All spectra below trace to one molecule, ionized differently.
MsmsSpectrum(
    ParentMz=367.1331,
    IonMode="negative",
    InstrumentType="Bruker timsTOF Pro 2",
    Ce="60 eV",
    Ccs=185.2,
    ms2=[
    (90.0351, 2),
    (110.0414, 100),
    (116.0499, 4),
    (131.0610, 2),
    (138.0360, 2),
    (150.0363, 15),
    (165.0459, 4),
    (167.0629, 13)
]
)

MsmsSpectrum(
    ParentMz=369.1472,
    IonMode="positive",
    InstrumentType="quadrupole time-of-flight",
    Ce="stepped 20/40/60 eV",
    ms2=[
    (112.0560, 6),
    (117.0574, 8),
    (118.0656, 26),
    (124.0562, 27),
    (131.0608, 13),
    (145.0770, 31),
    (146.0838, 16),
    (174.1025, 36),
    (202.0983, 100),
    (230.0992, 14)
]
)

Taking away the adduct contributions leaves 368.1404 from 367.1331 as [M-H]-; 368.1399 from 369.1472 as [M+H]+.
- what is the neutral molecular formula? C18H17FN6O2
- Top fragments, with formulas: from the [M-H]- precursor, 167.0629 C8H8FN2O-; 150.0363 C8H5FNO-; 116.0499 C8H6N-; 110.0414 C6H5FN-
- Identify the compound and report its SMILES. c1cc(NC(=O)CNC(=O)Cn2nnc(-c3ccccc3C)n2)ccc1F
- Molecule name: N-{[(4-fluorophenyl)carbamoyl]methyl}-2-[5-(2-methylphenyl)-2H-1,2,3,4-tetrazol-2-yl]acetamide
